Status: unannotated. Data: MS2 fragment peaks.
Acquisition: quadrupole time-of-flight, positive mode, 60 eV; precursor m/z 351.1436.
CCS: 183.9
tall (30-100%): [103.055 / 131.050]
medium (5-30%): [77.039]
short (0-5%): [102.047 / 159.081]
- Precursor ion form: [M+H]+
- Mass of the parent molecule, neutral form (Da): 350.1354
- Formula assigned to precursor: C17H18F3N4O+
- List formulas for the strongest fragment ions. 131.050 C9H7O+, 103.055 C8H7+, 77.039 C6H5+
- m/z 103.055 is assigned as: C8H7+
- Elemental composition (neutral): C17H17F3N4O
- Identify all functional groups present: amide; benzene ring; trifluoromethyl
- SMILES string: O=C(c1ccc(C2CCC2)cc1)N1CCn2c(nnc2C(F)(F)F)C1
